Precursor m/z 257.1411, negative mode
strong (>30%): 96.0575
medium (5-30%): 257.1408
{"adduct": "[M-H]-", "candidate_formulas": "C14H18N4O (+1.2 ppm), C12H23N2O2P (-5.2 ppm), C9H18F4N4 (+6.3 ppm); 10 CHNOPSFCl formulas within 10 ppm", "formula": "C14H18N4O", "fragments": "96.0575 C4H6N3-", "rdbe": "8", "groups": "amide; benzene ring", "smiles": "Cc1ccc(NC(=O)CCn2nc(C)nc2C)cc1", "instrument": "Bruker timsTOF Pro 2", "collision_energy": "stepped 20/40/60 eV", "ccs": "168.2"}
